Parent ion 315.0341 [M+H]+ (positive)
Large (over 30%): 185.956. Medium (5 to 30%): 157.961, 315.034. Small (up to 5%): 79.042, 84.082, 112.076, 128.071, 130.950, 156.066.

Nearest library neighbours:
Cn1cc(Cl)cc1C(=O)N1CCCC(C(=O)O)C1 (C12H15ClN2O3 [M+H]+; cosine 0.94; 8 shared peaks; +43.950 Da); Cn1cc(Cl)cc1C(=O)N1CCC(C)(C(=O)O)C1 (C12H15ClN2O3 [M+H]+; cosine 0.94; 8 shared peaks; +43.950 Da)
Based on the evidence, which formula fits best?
C12H15BrN2O3
Propose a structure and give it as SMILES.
Cn1cc(Br)cc1C(=O)N1CCC(C(=O)O)CC1
So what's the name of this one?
1-(4-bromo-1-methyl-1H-pyrrole-2-carbonyl)piperidine-4-carboxylic acid
Which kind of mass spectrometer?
Bruker timsTOF Pro 2
Collision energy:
20/40/60 eV combined
CCS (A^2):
163.3
